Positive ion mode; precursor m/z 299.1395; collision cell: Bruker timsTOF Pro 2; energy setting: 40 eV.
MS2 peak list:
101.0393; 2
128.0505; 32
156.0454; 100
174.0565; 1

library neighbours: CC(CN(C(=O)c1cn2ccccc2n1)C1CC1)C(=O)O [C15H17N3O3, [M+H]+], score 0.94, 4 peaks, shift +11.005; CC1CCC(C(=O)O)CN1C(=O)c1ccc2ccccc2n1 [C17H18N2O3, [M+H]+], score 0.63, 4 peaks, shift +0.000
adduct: [M+H]+
neutral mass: 298.1317
candidate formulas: C17H18N2O3 (+1.6 ppm), C14H22ClF3O (+3.7 ppm), C12H24F2N2S2 (-9.0 ppm); 34 CHNOPSFCl formulas within 10 ppm
formula: C17H18N2O3
groups: carboxylic acid; amide; benzene ring; pyridine; piperidine
smiles: CC1CCC(C(=O)O)CN1C(=O)c1cccc2cccnc12
